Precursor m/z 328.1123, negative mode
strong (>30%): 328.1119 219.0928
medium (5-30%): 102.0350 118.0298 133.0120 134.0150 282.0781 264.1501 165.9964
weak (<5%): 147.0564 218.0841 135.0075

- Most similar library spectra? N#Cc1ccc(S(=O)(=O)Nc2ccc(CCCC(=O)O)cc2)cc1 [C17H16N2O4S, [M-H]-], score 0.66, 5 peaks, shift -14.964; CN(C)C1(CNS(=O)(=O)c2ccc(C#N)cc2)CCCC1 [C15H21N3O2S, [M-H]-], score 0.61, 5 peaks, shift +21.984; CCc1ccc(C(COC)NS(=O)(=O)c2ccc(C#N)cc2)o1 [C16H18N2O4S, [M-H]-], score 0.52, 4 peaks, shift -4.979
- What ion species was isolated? [M-H]-
- Formula: C17H19N3O2S
- Fragment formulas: 165.9964 C7H4NO2S-; 102.0350 C7H4N-
- Translate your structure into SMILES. Cc1ccc(NS(=O)(=O)c2ccc(C#N)cc2)c(CN(C)C)c1
- Name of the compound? 4-cyano-N-{2-[(dimethylamino)methyl]-4-methylphenyl}benzene-1-sulfonamide
- MS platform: Bruker timsTOF Pro 2
- Which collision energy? 20/40/60 eV combined
- Collision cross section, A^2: 178.9
